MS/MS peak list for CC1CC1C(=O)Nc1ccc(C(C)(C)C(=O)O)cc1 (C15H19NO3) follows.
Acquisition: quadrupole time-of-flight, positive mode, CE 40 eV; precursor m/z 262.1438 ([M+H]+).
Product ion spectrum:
134.0974 999
94.0662 393
83.0505 328
106.0662 214
108.0454 190
93.0582 127
117.0707 118
120.0453 103
